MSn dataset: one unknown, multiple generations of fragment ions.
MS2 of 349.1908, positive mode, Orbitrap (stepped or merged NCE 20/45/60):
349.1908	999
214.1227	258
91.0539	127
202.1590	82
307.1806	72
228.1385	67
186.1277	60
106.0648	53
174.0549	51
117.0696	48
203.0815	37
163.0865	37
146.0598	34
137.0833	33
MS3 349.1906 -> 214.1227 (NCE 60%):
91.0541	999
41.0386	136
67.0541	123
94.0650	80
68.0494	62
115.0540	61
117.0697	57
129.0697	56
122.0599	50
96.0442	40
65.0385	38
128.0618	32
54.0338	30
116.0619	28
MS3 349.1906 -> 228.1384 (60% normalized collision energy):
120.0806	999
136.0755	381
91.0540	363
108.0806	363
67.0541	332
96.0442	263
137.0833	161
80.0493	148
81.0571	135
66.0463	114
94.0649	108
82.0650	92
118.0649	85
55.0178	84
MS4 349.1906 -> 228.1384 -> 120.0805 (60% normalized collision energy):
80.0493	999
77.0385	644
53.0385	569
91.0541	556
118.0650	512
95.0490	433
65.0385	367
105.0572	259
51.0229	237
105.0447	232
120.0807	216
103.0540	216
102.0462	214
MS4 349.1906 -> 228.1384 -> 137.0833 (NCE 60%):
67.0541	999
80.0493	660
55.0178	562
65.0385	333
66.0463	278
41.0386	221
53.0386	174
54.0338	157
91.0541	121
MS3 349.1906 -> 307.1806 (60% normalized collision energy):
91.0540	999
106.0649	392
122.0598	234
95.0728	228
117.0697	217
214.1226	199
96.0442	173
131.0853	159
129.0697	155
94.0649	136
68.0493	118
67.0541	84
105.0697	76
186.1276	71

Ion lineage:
C22H25N2O2+ -(C8H9NO)-> C14H16NO+
C22H25N2O2+ -(C7H7NO)-> C15H18NO+ -(C7H8O)-> C8H10N+
C22H25N2O2+ -(C7H7NO)-> C15H18NO+ -(C7H7)-> C8H11NO+
C22H25N2O2+ -(C2H2O)-> C20H23N2O+
Adduct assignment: [M+H]+. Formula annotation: C22H24N2O2. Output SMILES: O=C1CC(N2CCC(Cc3ccccc3)CC2)C(=O)N1c1ccccc1.
